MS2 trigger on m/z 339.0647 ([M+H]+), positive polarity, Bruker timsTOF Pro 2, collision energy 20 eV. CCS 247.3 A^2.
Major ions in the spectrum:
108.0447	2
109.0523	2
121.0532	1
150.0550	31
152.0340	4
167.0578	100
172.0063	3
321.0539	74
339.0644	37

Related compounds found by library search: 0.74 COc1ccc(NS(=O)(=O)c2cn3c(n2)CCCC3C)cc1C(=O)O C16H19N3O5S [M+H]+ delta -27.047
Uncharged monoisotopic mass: 338.0573
Candidate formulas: C14H14N2O6S (+0.5 ppm), C8H12F5N4O3P (+2.1 ppm), C11H12F6O5 (-4.3 ppm), C18H6N6O2 (+6.5 ppm), C17H16ClFO2S (+9.1 ppm); 122 CHNOPSFCl formulas within 10 ppm
Which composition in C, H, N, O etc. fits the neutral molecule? C14H14N2O6S
Give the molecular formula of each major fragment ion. 321.0539 C14H13N2O5S+, 167.0578 C8H9NO3+, 150.0550 C8H8NO2+
Which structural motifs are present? carboxylic acid; methoxy; aniline nitrogen; sulfonamide; benzene ring; pyridine
Write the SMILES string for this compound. COc1ccc(S(=O)(=O)Nc2cc(C(=O)O)ccc2OC)cn1
